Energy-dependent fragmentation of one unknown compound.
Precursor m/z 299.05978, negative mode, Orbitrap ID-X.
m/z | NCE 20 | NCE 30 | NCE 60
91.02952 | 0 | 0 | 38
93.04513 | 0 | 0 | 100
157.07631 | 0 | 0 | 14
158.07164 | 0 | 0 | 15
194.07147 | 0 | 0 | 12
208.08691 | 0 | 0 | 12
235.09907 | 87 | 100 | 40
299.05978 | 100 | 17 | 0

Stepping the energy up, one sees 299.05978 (C14H11N4O2S-) lose its lead to 93.04513 (C5H5N2-).
- What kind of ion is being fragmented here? [M-H]-
- Annotate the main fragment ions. 93.04513 C5H5N2-, 91.02952 C5H3N2-
- Which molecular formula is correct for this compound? C14H12N4O2S
- Proposed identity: 4-(1H-pyrazol-1-yl)-N-(pyridin-2-yl)benzene-1-sulfonamide
- Inferred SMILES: c1ccc(NS(=O)(=O)c2ccc(-n3cccn3)cc2)nc1
